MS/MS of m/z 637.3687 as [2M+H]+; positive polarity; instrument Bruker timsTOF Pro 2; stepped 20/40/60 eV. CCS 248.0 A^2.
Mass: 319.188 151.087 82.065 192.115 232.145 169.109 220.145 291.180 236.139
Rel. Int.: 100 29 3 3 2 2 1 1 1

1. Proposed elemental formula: C15H22N6O2
2. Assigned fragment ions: 319.188 C15H23N6O2+; 151.087 C8H11N2O+; 82.065 C5H8N+
3. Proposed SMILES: CC(C)(C)c1cc(C(=O)N2CCC(O)(Cn3ccnn3)C2)[nH]n1
